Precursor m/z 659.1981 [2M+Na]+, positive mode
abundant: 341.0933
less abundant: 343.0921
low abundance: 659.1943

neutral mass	318.1038
formula	C16H18N2O3S
instrument	Bruker timsTOF Pro 2
collision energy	stepped 20/40/60 eV
ccs	253.3
